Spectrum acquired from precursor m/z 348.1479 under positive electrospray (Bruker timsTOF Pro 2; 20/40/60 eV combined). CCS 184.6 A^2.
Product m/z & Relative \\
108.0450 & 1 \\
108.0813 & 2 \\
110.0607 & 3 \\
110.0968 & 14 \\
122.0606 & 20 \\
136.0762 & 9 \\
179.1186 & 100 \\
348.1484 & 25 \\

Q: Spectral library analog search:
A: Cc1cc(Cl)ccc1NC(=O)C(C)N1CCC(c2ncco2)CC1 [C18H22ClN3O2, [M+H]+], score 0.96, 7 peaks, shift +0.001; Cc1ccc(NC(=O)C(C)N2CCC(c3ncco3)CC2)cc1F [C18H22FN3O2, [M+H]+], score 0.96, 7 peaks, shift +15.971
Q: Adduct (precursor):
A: [M+H]+
Q: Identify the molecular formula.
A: C18H22ClN3O2
Q: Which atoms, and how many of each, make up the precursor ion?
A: C18H23ClN3O2+
Q: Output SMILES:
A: Cc1c(Cl)cccc1NC(=O)C(C)N1CCC(c2ncco2)CC1
